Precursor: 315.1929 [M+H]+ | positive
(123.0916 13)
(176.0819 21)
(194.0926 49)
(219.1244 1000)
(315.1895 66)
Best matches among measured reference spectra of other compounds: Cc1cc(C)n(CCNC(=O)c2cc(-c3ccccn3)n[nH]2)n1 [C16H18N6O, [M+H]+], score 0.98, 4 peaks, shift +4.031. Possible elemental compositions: C16H22N6O (+0.4 ppm), C8H24ClFN10 (-0.6 ppm), C12H27FN2O6 (+1.0 ppm), C11H22F4N6 (+4.5 ppm), C15H26N2O5 (+4.6 ppm); 11 CHNOPSFCl formulas within 5 ppm. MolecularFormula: C16H22N6O. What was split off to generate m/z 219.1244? C5H8N2. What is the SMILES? Cc1cc(C)n(CCNC(=O)c2ccc(N3CCCC3)nn2)n1. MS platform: Orbitrap ID-X. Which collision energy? NCE 30%.
